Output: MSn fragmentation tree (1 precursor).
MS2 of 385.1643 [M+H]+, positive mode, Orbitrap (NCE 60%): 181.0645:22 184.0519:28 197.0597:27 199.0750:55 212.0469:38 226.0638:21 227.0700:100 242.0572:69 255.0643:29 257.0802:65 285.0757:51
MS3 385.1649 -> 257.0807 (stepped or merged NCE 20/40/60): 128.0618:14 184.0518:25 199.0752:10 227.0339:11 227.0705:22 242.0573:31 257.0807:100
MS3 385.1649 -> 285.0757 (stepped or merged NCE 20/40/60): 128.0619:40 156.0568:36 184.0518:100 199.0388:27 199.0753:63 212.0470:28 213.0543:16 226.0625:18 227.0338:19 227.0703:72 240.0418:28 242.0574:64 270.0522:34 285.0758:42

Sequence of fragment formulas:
C22H25O6+ -(C7H12O2)-> C15H13O4+
C22H25O6+ -(C6H12O)-> C16H13O5+
1. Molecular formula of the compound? C22H24O6
2. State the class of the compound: Tannins / Hydrolyzable tannins
3. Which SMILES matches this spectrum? COc1c2c(cc3c1-c1c(cc4c(c1OC)OCO4)CC(C)C(C)C3)OCO2
4. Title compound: Schizandrin C
